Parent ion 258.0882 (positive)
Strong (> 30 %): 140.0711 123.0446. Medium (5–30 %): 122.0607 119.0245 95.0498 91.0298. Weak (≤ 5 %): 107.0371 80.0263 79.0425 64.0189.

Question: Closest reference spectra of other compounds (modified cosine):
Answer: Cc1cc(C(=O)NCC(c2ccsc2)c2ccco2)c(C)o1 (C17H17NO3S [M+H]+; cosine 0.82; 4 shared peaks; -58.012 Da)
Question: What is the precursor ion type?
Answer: [M+H]+
Question: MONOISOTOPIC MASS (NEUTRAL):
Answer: 257.0800
Question: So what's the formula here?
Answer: C13H11N3O3
Question: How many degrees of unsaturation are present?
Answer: 10
Question: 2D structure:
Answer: COc1ccc(O)c(NC(=O)c2cc(C#N)c[nH]2)c1
Question: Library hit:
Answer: 4-cyano-N-(2-hydroxy-5-methoxyphenyl)-1H-pyrrole-2-carboxamide
Question: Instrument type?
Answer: Bruker timsTOF Pro 2
Question: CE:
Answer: stepped 20/40/60 eV
Question: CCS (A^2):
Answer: 164.1
